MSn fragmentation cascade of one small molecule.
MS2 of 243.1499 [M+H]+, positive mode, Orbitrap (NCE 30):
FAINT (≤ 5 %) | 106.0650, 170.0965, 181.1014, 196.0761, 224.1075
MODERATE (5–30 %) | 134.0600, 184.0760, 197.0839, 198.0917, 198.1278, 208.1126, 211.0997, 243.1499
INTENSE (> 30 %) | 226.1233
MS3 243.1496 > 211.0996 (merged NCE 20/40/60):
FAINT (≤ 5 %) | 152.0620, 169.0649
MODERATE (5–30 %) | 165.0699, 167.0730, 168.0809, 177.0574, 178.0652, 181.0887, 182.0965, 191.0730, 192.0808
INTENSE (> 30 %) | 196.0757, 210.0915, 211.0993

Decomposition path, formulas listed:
C15H19N2O+ -(CH6N)-> C14H13NO+
- Neutral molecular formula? C15H18N2O
- Compound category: Organoheterocyclic compounds > Quinolines and derivatives > Quinolones and derivatives
- SMILES: CC=C1C2C=C(C)CC1(N)c1ccc(=O)[nH]c1C2
- Identify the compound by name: Huperzine A
